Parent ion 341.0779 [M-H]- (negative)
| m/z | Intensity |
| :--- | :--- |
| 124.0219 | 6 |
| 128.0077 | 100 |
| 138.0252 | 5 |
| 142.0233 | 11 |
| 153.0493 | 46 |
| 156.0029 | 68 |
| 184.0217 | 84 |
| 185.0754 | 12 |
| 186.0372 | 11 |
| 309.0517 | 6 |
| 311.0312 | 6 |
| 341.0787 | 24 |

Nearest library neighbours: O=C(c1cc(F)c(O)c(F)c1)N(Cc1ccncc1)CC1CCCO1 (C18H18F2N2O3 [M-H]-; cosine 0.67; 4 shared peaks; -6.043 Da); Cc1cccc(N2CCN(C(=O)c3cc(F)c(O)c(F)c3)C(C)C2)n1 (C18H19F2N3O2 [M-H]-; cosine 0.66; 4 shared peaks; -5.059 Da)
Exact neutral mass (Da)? 342.0850
Possible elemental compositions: C15H16F2N2O3S (+0.6 ppm), C10H20ClN4O5P (-2.4 ppm), C15H19O7P (-4.9 ppm), C12H15ClF4N4O (-5.5 ppm), C9H19ClN6O4S (-7.4 ppm); 103 CHNOPSFCl formulas within 10 ppm
MolecularFormula: C15H16F2N2O3S
Looking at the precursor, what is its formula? C15H15F2N2O3S-
Identify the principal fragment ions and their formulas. 311.0312 C13H9F2N2O3S-; 186.0372 C8H6F2NO2-; 185.0754 C8H13N2OS-; 184.0217 C8H4F2NO2-; 156.0029 C7H2F2O2-; 153.0493 C7H9N2S-; 142.0233 C7H4F2O-; 128.0077 C6H2F2O-
Substructures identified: amide; phenol; methoxy; benzene ring; thiazole; aryl fluoride
Resolved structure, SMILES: COC(C)c1nc(CN(C)C(=O)c2cc(F)c(O)c(F)c2)cs1
Instrument: Bruker timsTOF Pro 2
Which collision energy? 40 eV
Collision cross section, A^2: 184.8
